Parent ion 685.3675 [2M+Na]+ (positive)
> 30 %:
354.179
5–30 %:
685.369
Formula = C18H25N3O3
Fragments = 354.179 C18H25N3NaO3+
Instrument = Bruker timsTOF Pro 2
Collision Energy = 20 eV
Ccs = 252.0
